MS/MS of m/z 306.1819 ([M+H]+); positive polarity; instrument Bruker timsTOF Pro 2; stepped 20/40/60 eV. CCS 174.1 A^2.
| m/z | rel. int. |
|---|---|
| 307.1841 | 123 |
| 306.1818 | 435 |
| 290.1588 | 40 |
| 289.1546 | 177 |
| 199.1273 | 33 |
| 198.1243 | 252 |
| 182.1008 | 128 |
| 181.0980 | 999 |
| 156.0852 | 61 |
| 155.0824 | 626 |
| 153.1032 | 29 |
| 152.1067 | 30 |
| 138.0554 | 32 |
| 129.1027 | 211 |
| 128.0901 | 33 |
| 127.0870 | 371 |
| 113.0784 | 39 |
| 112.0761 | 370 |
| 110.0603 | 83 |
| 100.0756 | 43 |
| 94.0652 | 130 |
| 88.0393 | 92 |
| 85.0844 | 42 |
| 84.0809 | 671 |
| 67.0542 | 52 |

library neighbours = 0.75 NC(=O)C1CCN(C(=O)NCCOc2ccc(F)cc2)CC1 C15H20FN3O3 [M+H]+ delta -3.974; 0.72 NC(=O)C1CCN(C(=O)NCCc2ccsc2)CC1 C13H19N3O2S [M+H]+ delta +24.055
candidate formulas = C16H23N3O3 (+2.2 ppm), C14H25F2N3S (+2.9 ppm), C14H28NO4P (-3.2 ppm), C16H23F4N (-6.7 ppm); 15 CHNOPSFCl formulas within 10 ppm
formula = C16H23N3O3
name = N1-[2-(3-methylphenoxy)ethyl]piperidine-1,3-dicarboxamide
smiles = Cc1cccc(OCCNC(=O)N2CCCC(C(N)=O)C2)c1
